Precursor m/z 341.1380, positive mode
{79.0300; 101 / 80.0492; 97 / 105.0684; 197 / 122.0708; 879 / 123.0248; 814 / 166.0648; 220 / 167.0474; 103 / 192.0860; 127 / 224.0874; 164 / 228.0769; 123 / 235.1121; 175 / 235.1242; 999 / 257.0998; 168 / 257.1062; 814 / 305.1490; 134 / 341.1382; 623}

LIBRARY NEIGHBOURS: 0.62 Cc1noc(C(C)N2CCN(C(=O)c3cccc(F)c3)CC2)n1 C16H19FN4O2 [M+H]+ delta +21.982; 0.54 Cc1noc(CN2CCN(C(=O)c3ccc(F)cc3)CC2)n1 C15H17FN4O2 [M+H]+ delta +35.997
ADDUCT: [M+Na]+
NEUTRAL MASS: 318.1492
CANDIDATE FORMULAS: C16H19FN4O2 (-1.3 ppm), C11H22F4N4S (-4.2 ppm), C14H24FN2O3P (-6.5 ppm), C15H24ClFN2O2 (-7.1 ppm), C8H24ClFN8S (-9.2 ppm); 39 CHNOPSFCl formulas within 10 ppm
FORMULA: C16H19FN4O2
PRECURSOR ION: C16H19FN4NaO2+
SMILES: Cc1noc(C(C)N2CCN(C(=O)c3ccccc3F)CC2)n1
INSTRUMENT: Bruker timsTOF Pro 2
COLLISION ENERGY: 20/40/60 eV combined
CCS: 171.9
